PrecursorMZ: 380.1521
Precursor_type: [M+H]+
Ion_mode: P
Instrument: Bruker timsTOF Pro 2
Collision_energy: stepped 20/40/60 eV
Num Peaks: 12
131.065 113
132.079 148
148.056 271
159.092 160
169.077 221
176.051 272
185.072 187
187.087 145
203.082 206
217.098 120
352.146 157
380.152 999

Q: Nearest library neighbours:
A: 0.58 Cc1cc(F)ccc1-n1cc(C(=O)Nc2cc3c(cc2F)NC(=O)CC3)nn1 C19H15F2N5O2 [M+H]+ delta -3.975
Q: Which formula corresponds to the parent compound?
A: C20H18FN5O2
Q: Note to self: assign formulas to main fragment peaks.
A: 203.082 C11H11N2O2+; 159.092 C10H11N2+
Q: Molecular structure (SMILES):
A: Cc1cc(F)ccc1-n1cc(C(=O)Nc2ccc3c(c2)CCCC(=O)N3)nn1
